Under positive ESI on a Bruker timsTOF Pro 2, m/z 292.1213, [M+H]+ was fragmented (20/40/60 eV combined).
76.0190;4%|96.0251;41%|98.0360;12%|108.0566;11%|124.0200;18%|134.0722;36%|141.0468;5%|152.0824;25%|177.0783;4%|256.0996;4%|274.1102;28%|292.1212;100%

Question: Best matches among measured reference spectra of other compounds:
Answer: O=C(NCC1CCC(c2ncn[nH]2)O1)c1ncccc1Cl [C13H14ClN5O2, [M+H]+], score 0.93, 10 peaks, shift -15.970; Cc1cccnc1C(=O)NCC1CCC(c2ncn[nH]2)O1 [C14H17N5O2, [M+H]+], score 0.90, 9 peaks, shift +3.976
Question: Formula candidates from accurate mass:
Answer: C14H18N3O2P (+1.2 ppm), C13H14FN5O2 (+3.0 ppm), C7H16F3N5O4 (-4.9 ppm), C16H21NS2 (+8.5 ppm); 28 CHNOPSFCl formulas within 10 ppm
Question: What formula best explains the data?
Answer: C13H14FN5O2
Question: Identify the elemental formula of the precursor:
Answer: C13H15FN5O2+
Question: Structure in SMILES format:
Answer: O=C(NCC1CCC(c2ncn[nH]2)O1)c1ncccc1F
